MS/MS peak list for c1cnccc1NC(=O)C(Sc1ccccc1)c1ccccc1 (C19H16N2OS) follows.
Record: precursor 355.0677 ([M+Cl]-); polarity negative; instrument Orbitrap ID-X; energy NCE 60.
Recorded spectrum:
93.0452 233; 122.0189 331; 199.0578 999
